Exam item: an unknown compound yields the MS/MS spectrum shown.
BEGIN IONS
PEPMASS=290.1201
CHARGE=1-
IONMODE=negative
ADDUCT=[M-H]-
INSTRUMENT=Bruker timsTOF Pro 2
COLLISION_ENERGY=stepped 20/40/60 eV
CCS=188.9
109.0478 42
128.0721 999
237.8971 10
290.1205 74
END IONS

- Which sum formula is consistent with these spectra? C16H18FNO3
- Name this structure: 1-[4-(4-fluorophenyl)but-3-enoyl]piperidine-4-carboxylic acid
- Canonical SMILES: O=C(O)C1CCN(C(=O)CC=Cc2ccc(F)cc2)CC1
